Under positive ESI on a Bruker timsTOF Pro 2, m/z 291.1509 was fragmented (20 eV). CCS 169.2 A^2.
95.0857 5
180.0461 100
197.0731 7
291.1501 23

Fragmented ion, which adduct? [M+H-CH3OH]+
Candidate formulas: C18H27O3P (+0.2 ppm), C17H23FN2O3 (+1.8 ppm), C14H24F2N2O4 (-1.8 ppm), C12H21F3N6O (-9.5 ppm); 27 CHNOPSFCl formulas within 10 ppm
Molecular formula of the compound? C17H23FN2O3
Key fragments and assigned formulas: 197.0731 C9H10FN2O2+, 180.0461 C9H7FNO2+, 95.0857 C7H11+
Rings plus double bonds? 7
Can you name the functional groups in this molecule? amide; methoxy; benzene ring; aryl fluoride
Suggested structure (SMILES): COC1(C)CC(NC(=O)c2ccc(F)c(NC(C)=O)c2)C1(C)C
